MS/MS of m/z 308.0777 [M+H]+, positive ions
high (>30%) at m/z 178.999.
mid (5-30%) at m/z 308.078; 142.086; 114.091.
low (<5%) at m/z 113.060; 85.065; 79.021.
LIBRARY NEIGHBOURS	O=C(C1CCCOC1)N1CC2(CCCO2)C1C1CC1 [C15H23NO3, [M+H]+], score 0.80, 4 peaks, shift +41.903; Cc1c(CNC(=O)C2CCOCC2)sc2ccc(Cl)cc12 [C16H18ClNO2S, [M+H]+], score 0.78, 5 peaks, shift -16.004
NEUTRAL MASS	307.0701
FORMULA	C15H17NO2S2
SMILES	O=C(NCc1cc(-c2ccsc2)cs1)C1CCOCC1
INSTRUMENT	Orbitrap ID-X
COLLISION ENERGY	NCE 15%
